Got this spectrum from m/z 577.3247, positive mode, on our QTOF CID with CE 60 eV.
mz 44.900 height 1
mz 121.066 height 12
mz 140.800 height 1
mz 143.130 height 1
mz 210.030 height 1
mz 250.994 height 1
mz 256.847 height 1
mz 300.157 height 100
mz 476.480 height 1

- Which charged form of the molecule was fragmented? [2M+Na]+
- Anyone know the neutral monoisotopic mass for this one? 277.1678
- Assigned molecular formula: C16H23NO3
- Structure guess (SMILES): COc1ccccc1CCC(=O)NC1CCC(O)CC1
- Identify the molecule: N-(4-hydroxycyclohexyl)-3-(2-methoxyphenyl)propanamide
